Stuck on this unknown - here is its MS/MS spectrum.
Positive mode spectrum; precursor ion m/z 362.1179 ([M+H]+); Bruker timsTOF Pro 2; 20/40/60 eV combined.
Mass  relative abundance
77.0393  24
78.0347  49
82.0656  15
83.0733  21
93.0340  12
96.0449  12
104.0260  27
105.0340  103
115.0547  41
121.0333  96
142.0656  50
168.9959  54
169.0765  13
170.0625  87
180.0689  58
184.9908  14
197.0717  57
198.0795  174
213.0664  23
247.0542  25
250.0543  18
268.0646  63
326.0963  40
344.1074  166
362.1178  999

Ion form [M+H]+; neutral M computed as 362.1179 - 1.0073 = 361.1106.
A 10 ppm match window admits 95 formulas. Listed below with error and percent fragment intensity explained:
C16H17FN5O2P +0.6 ppm, 100%
C15H24NO5PS -1.8 ppm, 100%
C17H19N3O4S +2.8 ppm, 100%
Fragment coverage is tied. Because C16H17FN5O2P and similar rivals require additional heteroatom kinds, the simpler C17H19N3O4S is chosen (+2.8 ppm; RDBE 10).
Peak-by-peak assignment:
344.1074 C17H18N3O3S+, loss of water (H2O)
268.0646 C12H14NO4S+, loss of C5H6N2
197.0717 C12H9N2O+, loss of C5H11NO3S
170.0625 C8H12NOS+, loss of C9H8N2O3
168.9959 C7H5O3S+, loss of C10H15N3O
105.0340 C7H5O+, loss of C10H15N3O3S; benzoyl
78.0347 C5H4N+, loss of C12H16N2O4S
All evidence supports C17H19N3O4S with the connectivity O=C(Nc1ccccn1)c1cccc(S(=O)(=O)N2CCCC(O)C2)c1.
